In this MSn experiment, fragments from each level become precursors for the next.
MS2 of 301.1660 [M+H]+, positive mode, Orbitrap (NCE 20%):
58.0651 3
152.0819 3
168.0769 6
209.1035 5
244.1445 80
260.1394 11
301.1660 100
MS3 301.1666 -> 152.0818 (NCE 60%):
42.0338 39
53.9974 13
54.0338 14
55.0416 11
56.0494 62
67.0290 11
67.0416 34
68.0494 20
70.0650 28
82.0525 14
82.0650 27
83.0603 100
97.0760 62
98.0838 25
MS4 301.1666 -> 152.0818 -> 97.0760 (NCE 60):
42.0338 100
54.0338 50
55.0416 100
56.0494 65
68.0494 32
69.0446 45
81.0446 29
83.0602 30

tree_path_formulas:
C16H21N4O2+ -(C9H11NO)-> C7H10N3O+ -(C2HNO)-> C5H9N2+
{"formula": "C16H20N4O2", "smiles": "Cc1nonc1C(=O)N1CCN(C)C(Cc2ccccc2)C1"}
